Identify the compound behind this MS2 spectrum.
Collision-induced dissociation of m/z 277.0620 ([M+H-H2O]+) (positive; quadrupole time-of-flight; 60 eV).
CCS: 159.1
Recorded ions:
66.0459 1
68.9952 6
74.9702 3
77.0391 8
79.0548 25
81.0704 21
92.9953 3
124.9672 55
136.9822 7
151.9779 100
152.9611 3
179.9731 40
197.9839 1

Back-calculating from [M+H-H2O]+, 277.0620 + 17.0033 yields a neutral mass of 294.0653 Da.
My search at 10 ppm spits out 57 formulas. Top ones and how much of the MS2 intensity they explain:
C10H16Cl2N4O2 +0.9 ppm, 91%
C11H13F3N2O2S +1.0 ppm, 95%
C9H16ClN4O3P +1.5 ppm, 91%
C8H12ClFN6O3 +3.2 ppm, 91%
Fragment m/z 68.9952 (CF3+) is derivable from C11H13F3N2O2S only; C10H16Cl2N4O2 lacks the atoms for it.
Final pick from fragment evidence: C11H13F3N2O2S, at +1.0 ppm, RDBE 5.
Explained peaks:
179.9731 C5HF3NOS+, loss of C6H11N
151.9779 C4HF3NS+, loss of C7H11NO
81.0704 C6H9+, loss of C5H3F3N2OS
79.0548 C6H7+, loss of C5H5F3N2OS
77.0391 C6H5+, loss of C5H7F3N2OS
Annotation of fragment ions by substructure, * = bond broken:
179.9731 *C(=O)c1ncsc1C(F)(F)F
151.9779 *c1ncsc1C(F)(F)F
81.0704 *CC1(*)CCCC1
79.0548 *CC1(*)CCCC1
Conclusion: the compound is O=C(NCC1(O)CCCC1)c1ncsc1C(F)(F)F, formula C11H13F3N2O2S.
Some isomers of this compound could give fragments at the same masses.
